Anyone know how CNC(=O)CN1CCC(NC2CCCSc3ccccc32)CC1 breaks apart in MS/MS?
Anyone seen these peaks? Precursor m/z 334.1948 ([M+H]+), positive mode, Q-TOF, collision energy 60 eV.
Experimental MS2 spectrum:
91.055 409
115.055 152
129.071 255
130.078 494
134.019 93
135.027 999
Collision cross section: 177.0
